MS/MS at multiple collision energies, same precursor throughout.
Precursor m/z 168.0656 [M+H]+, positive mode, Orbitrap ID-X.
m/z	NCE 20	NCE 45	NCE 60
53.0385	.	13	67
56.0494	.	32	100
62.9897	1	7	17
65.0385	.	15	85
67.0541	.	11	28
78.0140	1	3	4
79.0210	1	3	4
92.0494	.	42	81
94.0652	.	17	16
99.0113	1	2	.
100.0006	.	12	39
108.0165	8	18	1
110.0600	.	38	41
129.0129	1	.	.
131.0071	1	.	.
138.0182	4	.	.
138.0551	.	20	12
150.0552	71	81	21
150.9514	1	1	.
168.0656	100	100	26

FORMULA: C8H9NO3
SMILES: Cc1ccc(C(=O)O)c(=O)n1C
